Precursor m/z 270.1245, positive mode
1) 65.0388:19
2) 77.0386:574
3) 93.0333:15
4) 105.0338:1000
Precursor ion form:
[M+H]+
Elemental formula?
C15H15N3O2
Q: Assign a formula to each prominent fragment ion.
105.0338 C7H5O+; 77.0386 C6H5+
Which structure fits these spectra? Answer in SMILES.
Cc1noc(C23CC(CN2C(=O)c2ccccc2)C3)n1
Instrument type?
Bruker timsTOF Pro 2
Which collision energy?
40 eV
CCS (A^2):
158.0
